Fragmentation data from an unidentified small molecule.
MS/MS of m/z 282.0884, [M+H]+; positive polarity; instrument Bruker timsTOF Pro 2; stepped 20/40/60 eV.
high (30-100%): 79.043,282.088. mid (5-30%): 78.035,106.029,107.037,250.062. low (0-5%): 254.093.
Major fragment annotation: 250.062 C14H8N3O2+; 79.043 C5H5N+; 78.035 C5H4N+. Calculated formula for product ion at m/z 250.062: C14H8N3O2+. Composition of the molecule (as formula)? C15H11N3O3. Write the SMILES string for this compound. COC(=O)c1cccc(-c2noc(-c3ccncc3)n2)c1.
